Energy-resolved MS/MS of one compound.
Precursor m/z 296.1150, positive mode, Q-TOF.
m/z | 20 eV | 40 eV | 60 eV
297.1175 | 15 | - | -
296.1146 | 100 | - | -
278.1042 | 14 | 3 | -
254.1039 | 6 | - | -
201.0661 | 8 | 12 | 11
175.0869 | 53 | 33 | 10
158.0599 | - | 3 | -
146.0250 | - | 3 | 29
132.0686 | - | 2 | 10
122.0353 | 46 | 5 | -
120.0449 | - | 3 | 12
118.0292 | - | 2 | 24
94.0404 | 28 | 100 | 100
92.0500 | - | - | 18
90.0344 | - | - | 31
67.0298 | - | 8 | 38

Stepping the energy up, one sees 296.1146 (C15H14N5O2+) lose its lead to 94.0404 (C4H4N3+).
- Which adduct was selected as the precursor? [M+H]+
- Assigned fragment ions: 278.1042 C15H12N5O+; 201.0661 C11H9N2O2+; 175.0869 C10H11N2O+; 132.0686 C8H8N2+; 122.0353 C5H4N3O+; 120.0449 C7H6NO+; 118.0292 C7H4NO+; 94.0404 C4H4N3+
- Empirical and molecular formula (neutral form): C15H13N5O2
- Give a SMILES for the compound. Cc1cnc(-c2cccc(NC(=O)c3nccnc3N)c2)o1
- Structure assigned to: 3-amino-N-[3-(5-methyl-1,3-oxazol-2-yl)phenyl]pyrazine-2-carboxamide
